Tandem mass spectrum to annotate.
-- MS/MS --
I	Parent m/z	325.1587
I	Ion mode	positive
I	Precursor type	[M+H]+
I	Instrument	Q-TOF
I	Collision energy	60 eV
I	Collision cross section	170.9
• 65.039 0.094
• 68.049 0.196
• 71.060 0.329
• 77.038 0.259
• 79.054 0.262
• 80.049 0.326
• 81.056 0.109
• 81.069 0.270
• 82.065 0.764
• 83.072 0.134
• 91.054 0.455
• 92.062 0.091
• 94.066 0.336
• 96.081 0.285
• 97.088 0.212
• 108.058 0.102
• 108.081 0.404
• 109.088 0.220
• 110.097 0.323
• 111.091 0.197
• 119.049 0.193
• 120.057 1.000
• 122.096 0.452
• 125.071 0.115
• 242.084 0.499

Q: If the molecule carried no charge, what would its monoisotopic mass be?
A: 324.1508
Q: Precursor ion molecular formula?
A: C16H25N2O3S+
Q: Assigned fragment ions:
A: 242.084 C11H16NO3S+, 122.096 C8H12N+, 120.057 C8H8O+, 91.054 C7H7+, 82.065 C5H8N+
Q: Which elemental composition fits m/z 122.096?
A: C8H12N+
Q: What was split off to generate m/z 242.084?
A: C5H9N
Q: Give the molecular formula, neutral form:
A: C16H24N2O3S
Q: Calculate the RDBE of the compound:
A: 6
Q: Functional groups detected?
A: sulfone, secondary amine, tertiary amine, benzene ring, piperidine, pyrrolidine
Q: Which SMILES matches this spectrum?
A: O=S(C)(=O)c1cccc(OCCN2CCCC3CNCC32)c1
